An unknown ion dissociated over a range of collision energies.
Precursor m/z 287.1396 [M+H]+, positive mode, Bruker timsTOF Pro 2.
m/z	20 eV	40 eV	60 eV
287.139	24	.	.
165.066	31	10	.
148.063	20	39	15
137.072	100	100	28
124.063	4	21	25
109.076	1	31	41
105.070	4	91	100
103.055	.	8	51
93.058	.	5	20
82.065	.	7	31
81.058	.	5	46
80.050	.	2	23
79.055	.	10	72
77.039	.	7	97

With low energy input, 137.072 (C7H9N2O+) is the prominent product ion; with high energy input, 105.070 (C8H9+) is.
Q: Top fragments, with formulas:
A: 165.066 C8H9N2O2+, 148.063 C8H8N2O+, 137.072 C7H9N2O+, 124.063 C6H8N2O+, 109.076 C6H9N2+, 105.070 C8H9+, 103.055 C8H7+, 82.065 C5H8N+
Q: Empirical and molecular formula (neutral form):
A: C16H18N2O3
Q: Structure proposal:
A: Cc1cccc(C)c1OCC(=O)Nc1cccn(C)c1=O
